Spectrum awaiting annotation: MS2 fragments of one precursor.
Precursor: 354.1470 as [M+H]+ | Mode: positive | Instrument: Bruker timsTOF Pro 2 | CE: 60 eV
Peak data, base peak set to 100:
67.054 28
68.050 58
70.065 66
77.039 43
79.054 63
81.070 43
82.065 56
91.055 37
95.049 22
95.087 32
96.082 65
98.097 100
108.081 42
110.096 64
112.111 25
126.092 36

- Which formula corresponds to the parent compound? C18H24ClNO4
- Structure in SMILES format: O=C(O)c1ccc(OCCN2CCC(C3CCOCC3)C2)c(Cl)c1
